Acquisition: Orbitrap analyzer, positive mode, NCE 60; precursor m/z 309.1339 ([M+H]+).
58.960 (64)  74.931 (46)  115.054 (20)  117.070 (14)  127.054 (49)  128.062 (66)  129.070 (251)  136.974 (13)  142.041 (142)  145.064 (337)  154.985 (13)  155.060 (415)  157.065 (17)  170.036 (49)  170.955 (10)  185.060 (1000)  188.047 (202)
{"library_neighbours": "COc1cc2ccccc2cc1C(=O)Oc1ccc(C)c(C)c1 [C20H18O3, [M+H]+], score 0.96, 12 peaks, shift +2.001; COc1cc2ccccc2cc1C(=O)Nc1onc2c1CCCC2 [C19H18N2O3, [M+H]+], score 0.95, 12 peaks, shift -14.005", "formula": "C17H16N4O2", "precursor_ion": "C17H17N4O2+", "fragments": "185.060 C12H9O2+; 145.064 C10H9O+; 129.070 C10H9+", "smiles": "COc1cc2ccccc2cc1C(=O)N1CC(n2nccn2)C1"}
